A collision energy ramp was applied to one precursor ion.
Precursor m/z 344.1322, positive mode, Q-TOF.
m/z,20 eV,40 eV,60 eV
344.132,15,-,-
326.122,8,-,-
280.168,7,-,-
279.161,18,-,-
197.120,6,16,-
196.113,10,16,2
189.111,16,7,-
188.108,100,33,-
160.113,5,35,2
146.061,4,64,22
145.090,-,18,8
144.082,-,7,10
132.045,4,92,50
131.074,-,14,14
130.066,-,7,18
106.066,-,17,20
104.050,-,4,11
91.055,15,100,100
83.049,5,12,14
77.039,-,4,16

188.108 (C12H14NO+) is most intense at low collision energy but is overtaken by 91.055 (C7H7+) at high collision energy.
Adduct: [M+H]+
Fragments: 188.108 C12H14NO+; 160.113 C11H14N+; 146.061 C9H8NO+; 145.090 C10H11N+; 144.082 C10H10N+; 132.045 C8H6NO+; 131.074 C9H9N+; 130.066 C9H8N+
Formula: C19H21NO3S
Name: 2-methyl-N-[3-(phenylmethanesulfonylmethyl)phenyl]cyclopropane-1-carboxamide
Smiles: O=C(Nc1cccc(CS(=O)(=O)Cc2ccccc2)c1)C1CC1C
